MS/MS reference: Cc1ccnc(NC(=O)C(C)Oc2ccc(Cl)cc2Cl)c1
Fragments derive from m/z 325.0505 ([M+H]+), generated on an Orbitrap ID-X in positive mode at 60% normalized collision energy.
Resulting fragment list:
108.0679|100
135.0914|17
135.0550|7
81.0570|5
110.0597|4
163.0864|3
149.0708|3
164.0943|2
